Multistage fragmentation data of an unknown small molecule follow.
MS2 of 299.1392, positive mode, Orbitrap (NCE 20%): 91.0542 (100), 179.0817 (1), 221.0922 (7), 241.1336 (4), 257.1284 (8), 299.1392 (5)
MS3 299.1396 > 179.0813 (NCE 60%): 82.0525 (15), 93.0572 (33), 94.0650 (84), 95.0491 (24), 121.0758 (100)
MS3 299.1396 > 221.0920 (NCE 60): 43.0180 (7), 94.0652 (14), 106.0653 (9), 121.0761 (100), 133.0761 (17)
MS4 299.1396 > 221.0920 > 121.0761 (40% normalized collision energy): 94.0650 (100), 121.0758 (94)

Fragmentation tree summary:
C17H19N2O3+ -(C8H8O)-> C9H11N2O2+
C17H19N2O3+ -(C6H6)-> C11H13N2O3+ -(C4H4O3)-> C7H9N2+
adduct: [M+H]+
formula: C17H18N2O3
smiles: CC(=O)Nc1ccc(NC(=O)COCc2ccccc2)cc1
